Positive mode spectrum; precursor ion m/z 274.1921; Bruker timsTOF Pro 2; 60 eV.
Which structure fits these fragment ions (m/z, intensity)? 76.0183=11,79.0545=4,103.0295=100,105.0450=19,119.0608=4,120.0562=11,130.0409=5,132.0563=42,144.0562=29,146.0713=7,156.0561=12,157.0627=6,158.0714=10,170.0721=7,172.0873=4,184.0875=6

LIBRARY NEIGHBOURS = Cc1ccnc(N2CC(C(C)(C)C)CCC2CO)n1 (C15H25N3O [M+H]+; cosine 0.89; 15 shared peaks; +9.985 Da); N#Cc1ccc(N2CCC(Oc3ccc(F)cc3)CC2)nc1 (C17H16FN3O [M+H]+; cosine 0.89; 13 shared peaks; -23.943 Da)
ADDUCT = [M+H]+
NEUTRAL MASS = 273.1841
FORMULA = C16H23N3O
SMILES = CC(C)(C)C1CCN(c2ccc(C#N)cn2)C(CO)C1
